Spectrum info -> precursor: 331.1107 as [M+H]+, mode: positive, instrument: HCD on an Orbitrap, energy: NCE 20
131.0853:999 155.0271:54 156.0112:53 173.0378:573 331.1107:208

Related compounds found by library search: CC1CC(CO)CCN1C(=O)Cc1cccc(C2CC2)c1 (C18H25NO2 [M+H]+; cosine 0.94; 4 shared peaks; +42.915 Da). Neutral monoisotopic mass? 330.1038. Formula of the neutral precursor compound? C17H18N2O3S. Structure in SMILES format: Cc1nc(CNC(=O)C2CCCc3ccccc32)sc1C(=O)O.
